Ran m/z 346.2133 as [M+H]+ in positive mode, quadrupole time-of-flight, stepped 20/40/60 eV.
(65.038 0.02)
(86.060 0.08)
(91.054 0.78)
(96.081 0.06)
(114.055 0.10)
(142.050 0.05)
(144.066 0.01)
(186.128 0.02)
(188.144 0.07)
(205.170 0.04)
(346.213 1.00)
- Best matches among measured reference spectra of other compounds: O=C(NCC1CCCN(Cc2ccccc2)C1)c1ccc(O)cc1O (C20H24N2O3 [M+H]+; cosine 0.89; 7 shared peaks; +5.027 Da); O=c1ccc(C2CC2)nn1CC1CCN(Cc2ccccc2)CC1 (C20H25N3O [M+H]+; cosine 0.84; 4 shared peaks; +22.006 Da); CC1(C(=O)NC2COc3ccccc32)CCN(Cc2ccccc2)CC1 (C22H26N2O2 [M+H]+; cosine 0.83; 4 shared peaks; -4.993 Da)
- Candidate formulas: C19H27N3O3 (+2.3 ppm), C9H28FN9O2S (-3.0 ppm), C17H26F3N3O (+9.3 ppm); 26 CHNOPSFCl formulas within 10 ppm
- Give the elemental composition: C19H27N3O3
- Fragment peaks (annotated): 188.144 C13H18N+; 114.055 C5H8NO2+; 96.081 C6H10N+; 91.054 C7H7+; 86.060 C4H8NO+
- Informative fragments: 91.054 = benzyl/tropylium
- Best-matching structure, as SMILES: CC(NC(=O)CN1CCOCC1=O)C1CCN(Cc2ccccc2)C1
- Assigned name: N-[1-(1-benzylpyrrolidin-3-yl)ethyl]-2-(3-oxomorpholin-4-yl)acetamide
